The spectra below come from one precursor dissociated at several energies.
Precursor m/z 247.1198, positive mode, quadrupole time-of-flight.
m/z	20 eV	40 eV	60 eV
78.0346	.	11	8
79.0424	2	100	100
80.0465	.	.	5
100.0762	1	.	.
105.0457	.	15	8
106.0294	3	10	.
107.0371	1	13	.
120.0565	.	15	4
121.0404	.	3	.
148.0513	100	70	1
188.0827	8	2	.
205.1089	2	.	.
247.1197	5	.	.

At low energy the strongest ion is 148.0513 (C7H6N3O+), but at high energy 79.0424 (C5H5N+) outgrows it.
Which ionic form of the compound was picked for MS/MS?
[M+H]+
For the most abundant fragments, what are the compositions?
148.0513 C7H6N3O+, 120.0565 C6H6N3+, 79.0424 C5H5N+, 78.0346 C5H4N+
So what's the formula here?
C12H14N4O2
Annotation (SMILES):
CC(=O)NC(C)(C)c1noc(-c2ccncc2)n1
Give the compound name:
N-{2-[5-(pyridin-4-yl)-1,2,4-oxadiazol-3-yl]propan-2-yl}acetamide
